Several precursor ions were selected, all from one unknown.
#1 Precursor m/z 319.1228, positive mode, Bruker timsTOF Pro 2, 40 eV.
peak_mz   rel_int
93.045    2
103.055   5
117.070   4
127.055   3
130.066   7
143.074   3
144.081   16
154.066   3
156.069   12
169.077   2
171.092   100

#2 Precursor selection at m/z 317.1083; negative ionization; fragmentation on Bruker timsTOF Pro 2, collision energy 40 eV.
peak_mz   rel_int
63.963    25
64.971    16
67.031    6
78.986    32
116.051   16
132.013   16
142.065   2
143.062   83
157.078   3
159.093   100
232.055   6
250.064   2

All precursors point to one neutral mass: 318.1155 from 319.1228 as [M+H]+; 318.1156 from 317.1083 as [M-H]-.
1. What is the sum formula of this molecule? C15H18N4O2S
2. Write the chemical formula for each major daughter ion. from the [M+H]+ precursor, 171.092 C11H11N2+, 156.069 C10H8N2+, 154.066 C11H8N+, 103.055 C8H7+
3. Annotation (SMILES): CC(NS(=O)(=O)CCCC#N)c1cccc(-n2cccn2)c1
4. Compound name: 3-cyano-N-{1-[3-(1H-pyrazol-1-yl)phenyl]ethyl}propane-1-sulfonamide
